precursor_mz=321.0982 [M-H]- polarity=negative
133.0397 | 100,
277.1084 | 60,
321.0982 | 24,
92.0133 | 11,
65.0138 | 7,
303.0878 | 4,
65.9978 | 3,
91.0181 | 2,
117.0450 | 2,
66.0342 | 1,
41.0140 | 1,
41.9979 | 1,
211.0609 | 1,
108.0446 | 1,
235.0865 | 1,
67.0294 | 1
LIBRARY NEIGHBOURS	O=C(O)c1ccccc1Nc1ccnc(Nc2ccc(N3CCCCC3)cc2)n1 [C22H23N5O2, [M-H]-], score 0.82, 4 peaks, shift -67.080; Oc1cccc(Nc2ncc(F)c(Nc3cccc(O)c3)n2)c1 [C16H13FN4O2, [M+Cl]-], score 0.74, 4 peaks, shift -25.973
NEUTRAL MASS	322.1066
FORMULA	C17H14N4O3
FRAGMENTS	303.0878 C17H11N4O2-; 277.1084 C16H13N4O-
GROUPS	carboxylic acid, phenol, aniline nitrogen, benzene ring, pyrimidine
SMILES	O=C(O)c1ccccc1Nc1ccnc(Nc2cccc(O)c2)n1
NAME	4-anilinopyrimidine 8c
INSTRUMENT	Orbitrap ID-X
COLLISION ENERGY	merged NCE 20/30/60
